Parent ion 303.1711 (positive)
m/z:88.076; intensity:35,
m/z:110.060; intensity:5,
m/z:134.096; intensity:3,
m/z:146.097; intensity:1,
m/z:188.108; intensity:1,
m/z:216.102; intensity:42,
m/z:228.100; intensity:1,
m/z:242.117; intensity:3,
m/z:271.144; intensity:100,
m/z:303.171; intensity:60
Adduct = [M+H]+
Neutral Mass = 302.1630
Formula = C17H22N2O3
Smiles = COCCN1CC(C(=O)N2CCc3ccccc3C2)CC1=O
Instrument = Bruker timsTOF Pro 2
Collision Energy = 20 eV
Ccs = 172.7
